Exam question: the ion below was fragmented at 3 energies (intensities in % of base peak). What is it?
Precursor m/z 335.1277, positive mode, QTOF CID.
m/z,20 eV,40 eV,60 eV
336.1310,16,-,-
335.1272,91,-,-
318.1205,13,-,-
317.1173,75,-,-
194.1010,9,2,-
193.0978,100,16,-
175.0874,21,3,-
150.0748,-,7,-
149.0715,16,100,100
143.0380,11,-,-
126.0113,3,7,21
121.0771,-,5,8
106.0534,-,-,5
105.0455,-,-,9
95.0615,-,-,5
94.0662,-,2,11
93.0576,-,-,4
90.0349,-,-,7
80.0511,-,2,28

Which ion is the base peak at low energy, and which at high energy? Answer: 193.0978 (C10H13N2O2+) and 149.0715 (C8H9N2O+), respectively.
adduct: [M+H]+
formula: C16H19ClN4O2
smiles: c1(CNC(=O)c2c3c(nn2C)C(C)OC(C)C3)ncccc1Cl
